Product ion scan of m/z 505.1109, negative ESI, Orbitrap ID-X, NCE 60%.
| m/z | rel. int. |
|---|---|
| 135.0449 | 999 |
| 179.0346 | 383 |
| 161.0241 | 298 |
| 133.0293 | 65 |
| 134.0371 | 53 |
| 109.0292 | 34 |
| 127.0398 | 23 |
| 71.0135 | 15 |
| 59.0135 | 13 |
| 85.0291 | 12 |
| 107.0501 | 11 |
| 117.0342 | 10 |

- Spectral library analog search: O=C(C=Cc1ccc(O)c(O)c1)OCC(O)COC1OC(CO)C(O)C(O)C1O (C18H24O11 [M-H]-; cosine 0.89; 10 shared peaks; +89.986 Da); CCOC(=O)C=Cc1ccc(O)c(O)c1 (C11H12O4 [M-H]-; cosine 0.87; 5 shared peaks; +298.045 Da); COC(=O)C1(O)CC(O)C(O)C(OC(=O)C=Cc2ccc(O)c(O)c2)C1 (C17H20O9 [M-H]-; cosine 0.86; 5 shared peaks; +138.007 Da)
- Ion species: [M+Cl]-
- Neutral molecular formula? C21H26O12
- Assign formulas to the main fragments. 179.0346 C9H7O4-; 161.0241 C9H5O3-; 135.0449 C8H7O2-
- Diagnostic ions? 179.0346 = caffeate
- Class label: Hydroxycinnamic acids and derivatives
- What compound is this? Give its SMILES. c1(O)cc(C=CC(=O)OC2C(O)C=CC(OC3OC(CO)C(O)C(O)C3O)C2O)ccc1O
